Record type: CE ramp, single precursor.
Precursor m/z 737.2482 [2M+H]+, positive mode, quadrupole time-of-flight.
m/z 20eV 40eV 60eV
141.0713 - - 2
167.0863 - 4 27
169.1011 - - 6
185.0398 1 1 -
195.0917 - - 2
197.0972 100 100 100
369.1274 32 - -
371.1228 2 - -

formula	C20H20N2O3S
smiles	COc1ccc(-c2ccccc2)cc1CNc1ccc(S(N)(=O)=O)cc1
